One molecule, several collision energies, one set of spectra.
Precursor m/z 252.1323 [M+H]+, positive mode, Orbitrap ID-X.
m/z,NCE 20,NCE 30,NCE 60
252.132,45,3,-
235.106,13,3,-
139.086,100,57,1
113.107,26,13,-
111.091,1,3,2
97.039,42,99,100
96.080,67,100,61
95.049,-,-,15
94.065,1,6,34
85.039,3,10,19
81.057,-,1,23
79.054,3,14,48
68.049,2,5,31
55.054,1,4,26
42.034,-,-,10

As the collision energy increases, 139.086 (C7H11N2O+) gives way to 97.039 (C4H5N2O+) as the dominant ion.
FRAGMENTS: 235.106 C10H14F3N2O+; 139.086 C7H11N2O+; 113.107 C6H13N2+; 97.039 C4H5N2O+; 96.080 C6H10N+; 94.065 C6H8N+; 85.039 C3H5N2O+; 81.057 C5H7N+
FORMULA: C10H16F3N3O
SMILES: NC12CCC1CN(C(=O)NCCC(F)(F)F)C2
NAME: rac-(1R,5S)-1-amino-N-(3,3,3-trifluoropropyl)-3-azabicyclo[3.2.0]heptane-3-carboxamide
